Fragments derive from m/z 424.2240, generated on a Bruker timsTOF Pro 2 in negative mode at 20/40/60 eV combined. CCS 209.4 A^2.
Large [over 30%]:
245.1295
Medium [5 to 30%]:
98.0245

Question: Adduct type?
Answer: [M+HCOO]-
Question: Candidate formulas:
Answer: C23H29N3O2 (-0.5 ppm), C15H33N5O4S (+1.2 ppm), C18H30ClN7 (+1.8 ppm), C20H30FN3O3 (-3.5 ppm), C13H30FN9OS (-5.3 ppm); 32 CHNOPSFCl formulas within 10 ppm
Question: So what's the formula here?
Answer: C23H29N3O2
Question: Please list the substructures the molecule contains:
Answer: amide, lactam, tertiary amine, benzene ring
Question: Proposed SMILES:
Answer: Cc1cccc(N2CC(C(=O)NCC(c3ccccc3)N(C)C)CC2=O)c1C
